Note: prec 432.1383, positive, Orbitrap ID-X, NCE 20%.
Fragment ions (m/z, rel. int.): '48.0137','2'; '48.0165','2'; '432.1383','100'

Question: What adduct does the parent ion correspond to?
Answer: [M+H]+
Question: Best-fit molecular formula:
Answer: C21H22FN3O4S
